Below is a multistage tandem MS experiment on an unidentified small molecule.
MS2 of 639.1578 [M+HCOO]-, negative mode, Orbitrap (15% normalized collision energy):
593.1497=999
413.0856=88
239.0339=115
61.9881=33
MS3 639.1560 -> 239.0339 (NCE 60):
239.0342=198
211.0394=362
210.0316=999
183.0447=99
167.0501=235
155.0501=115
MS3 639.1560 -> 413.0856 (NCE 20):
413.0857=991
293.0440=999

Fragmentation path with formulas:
C28H31O17- -(C14H24O13)-> C14H7O4-
C28H31O17- -(C7H14O8)-> C21H17O9-
formula: C27H30O15
class: Flavonoid glycosides
name: Vicenin 2
smiles: O=c1cc(-c2ccc(O)cc2)oc2c(C3OC(CO)C(O)C(O)C3O)c(O)c(C3OC(CO)C(O)C(O)C3O)c(O)c12
